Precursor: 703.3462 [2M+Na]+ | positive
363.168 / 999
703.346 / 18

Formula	C20H24N2O3
Rdbe	10
Instrument	Bruker timsTOF Pro 2
Collision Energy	20 eV
Ccs	254.3
